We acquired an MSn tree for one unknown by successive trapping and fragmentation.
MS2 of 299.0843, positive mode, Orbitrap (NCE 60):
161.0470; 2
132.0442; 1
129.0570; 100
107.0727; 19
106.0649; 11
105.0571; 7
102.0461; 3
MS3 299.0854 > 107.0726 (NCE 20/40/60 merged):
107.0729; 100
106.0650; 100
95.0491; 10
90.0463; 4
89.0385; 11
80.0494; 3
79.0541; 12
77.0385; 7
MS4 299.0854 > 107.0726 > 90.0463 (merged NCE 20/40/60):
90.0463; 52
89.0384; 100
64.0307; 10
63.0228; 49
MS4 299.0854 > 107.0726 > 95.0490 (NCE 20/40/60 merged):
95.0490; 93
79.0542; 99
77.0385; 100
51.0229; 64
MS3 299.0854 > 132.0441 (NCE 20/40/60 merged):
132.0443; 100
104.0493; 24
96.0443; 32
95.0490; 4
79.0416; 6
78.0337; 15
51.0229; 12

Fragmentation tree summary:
C16H15N2O2S+ -(C9H6NO2S)-> C7H9N+ -(H3N)-> C7H6+
- Adduct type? [M+H]+
- Neutral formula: C16H14N2O2S
- SMILES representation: Cc1ccccc1NS(=O)(=O)c1cccc2ncccc12
